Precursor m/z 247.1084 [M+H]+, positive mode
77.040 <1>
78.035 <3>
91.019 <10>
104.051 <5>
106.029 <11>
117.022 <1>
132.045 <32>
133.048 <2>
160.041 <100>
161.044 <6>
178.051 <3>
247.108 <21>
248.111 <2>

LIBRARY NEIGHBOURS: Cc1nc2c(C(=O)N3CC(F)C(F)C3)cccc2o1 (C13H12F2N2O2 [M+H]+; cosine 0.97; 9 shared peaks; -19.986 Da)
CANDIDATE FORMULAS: C8H17F3N2OS (-1.0 ppm), C13H14N2O3 (+2.8 ppm), C12H19ClO3 (-4.7 ppm), C7H16F2N2O5 (-6.5 ppm), C13H14F4 (-8.3 ppm); 16 CHNOPSFCl formulas within 10 ppm
FORMULA: C13H14N2O3
RDBE: 8
SMILES: Cc1nc2c(C(=O)N3CC(C)(O)C3)cccc2o1
INSTRUMENT: Bruker timsTOF Pro 2
COLLISION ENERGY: stepped 20/40/60 eV
CCS: 151.8
